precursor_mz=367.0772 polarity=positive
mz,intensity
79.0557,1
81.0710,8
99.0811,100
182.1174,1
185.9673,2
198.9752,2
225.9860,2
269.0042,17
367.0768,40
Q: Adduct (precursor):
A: [M+H]+
Q: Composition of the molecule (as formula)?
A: C15H19BrN4O2
Q: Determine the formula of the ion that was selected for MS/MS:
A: C15H20BrN4O2+
Q: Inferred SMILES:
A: Cc1cc(Br)ccc1OCc1nnnn1CC1CCOCC1
Q: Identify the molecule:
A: 5-[(4-bromo-2-methylphenoxy)methyl]-1-[(oxan-4-yl)methyl]-1H-1,2,3,4-tetrazole
Q: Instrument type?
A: Bruker timsTOF Pro 2
Q: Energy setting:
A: 20 eV
Q: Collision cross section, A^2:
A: 183.9
